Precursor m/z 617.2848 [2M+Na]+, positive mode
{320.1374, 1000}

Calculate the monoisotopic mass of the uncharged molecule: 297.1477
MolecularFormula: C17H19N3O2
Note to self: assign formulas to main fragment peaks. 320.1374 C17H19N3NaO2+
MS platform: Bruker timsTOF Pro 2
Collision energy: 20/40/60 eV combined
CCS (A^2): 274.9
